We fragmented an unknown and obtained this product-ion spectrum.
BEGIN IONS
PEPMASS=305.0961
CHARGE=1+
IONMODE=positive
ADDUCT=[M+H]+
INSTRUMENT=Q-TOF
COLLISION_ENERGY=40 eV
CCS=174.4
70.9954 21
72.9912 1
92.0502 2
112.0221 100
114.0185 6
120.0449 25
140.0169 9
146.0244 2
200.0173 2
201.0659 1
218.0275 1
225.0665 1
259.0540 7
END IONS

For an [M+H]+ ion, the uncharged species has mass 305.0961 - 1.0073 = 304.0888 Da.
My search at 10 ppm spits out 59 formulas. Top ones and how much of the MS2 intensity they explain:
C15H16N2O3S +2.2 ppm, 96%
C10H17ClN6OS +5.0 ppm, 96%
C9H17N6O2PS +5.6 ppm, 96%
Equal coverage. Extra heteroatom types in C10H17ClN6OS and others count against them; C15H16N2O3S stands (+2.2 ppm, RDBE 9).
Which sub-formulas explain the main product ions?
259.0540 C13H11N2O2S+, loss of ethanol (C2H6O)
140.0169 C6H6NOS+, loss of C9H11NO2
120.0449 C7H6NO+, loss of C8H11NO2S
112.0221 C5H6NS+, loss of C10H11NO3
Possible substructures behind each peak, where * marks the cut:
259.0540 *C(=O)c1ccccc1NC(=O)Cc1csc(C)n1
140.0169 *C(=O)Cc1csc(C)n1
112.0221 *Cc1csc(C)n1
Spectrum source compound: c1(CC(=O)Nc2ccccc2C(=O)OCC)csc(C)n1, C15H16N2O3S.
